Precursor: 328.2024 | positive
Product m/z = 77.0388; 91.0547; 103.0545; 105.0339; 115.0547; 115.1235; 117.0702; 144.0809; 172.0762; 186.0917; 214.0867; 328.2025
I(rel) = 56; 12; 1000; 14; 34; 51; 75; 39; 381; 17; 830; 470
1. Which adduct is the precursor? [M+H]+
2. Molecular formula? C19H25N3O2
3. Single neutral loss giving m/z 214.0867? C6H14N2
4. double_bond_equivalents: 9
5. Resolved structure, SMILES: Cc1nc(CCC(=O)N2CC(C)NC(C)C2)oc1-c1ccccc1
6. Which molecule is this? 1-(3,5-dimethylpiperazin-1-yl)-3-(4-methyl-5-phenyl-1,3-oxazol-2-yl)propan-1-one
7. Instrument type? Bruker timsTOF Pro 2
8. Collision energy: 20/40/60 eV combined
9. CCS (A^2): 187.2
